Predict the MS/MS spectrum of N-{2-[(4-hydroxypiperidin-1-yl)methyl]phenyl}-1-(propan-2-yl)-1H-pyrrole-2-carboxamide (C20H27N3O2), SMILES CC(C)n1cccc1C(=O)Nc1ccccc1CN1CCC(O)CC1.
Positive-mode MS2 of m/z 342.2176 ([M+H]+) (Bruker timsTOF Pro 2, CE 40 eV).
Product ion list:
mz,intensity
84.081,2
94.029,20
102.092,4
132.045,100
136.076,57
182.061,2
199.087,21
241.134,28
Collision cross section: 183.0
